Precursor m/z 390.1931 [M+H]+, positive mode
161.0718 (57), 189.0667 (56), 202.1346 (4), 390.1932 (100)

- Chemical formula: C22H23N5O2
- Peak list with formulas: 202.1346 C12H16N3+, 189.0667 C10H9N2O2+, 161.0718 C9H9N2O+
- Anyone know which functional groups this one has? amide; tertiary amine; nitrile; benzene ring; piperazine; imidazole
- Resolved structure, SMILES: c1cc(CN2CCN(C(=O)Cn3c(=O)n(C)c4ccccc43)CC2)ccc1C#N
- MS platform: Bruker timsTOF Pro 2
- Energy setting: 20 eV
- Collision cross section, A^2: 195.2
